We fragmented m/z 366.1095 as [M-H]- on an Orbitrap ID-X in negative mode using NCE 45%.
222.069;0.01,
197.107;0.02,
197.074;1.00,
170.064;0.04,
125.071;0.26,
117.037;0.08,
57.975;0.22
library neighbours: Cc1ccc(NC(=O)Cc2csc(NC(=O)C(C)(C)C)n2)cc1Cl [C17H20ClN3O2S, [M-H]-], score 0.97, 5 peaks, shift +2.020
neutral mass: 367.1166
formula: C17H19F2N3O2S
precursor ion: C17H18F2N3O2S-
smiles: CC(C)(C)C(=O)Nc1nc(CC(=O)NCc2c(F)cccc2F)cs1
